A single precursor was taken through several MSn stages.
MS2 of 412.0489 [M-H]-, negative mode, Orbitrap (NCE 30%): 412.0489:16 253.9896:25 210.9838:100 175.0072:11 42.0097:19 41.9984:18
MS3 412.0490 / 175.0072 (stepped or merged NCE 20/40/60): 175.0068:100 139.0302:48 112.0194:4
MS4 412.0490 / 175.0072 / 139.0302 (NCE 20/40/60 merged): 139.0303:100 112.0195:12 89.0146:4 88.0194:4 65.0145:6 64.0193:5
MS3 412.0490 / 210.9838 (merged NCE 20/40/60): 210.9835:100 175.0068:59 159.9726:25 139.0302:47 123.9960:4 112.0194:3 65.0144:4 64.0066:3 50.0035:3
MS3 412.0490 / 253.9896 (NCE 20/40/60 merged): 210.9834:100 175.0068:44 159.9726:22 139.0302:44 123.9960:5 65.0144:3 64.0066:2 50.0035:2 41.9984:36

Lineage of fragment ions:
C18H12Cl2N7O-, minus C9H8ClN5O gives C9H4ClN2-, minus ClH gives C9H3N2-
C18H12Cl2N7O-, minus C9H7N5O gives C9H5Cl2N2-
C18H12Cl2N7O-, minus C8H6N4 gives C10H6Cl2N3O-
Question: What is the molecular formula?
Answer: C18H13Cl2N7O
Question: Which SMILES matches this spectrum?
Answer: O=C(NC(c1ccccc1)c1nn[nH]n1)c1ccn(-c2ccc(Cl)cc2Cl)n1
Question: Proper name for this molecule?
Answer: rel-1-(2,4-dichlorophenyl)-N-[(R)-phenyl(1H-1,2,3,4-tetrazol-5-yl)methyl]-1H-pyrazole-3-carboxamide
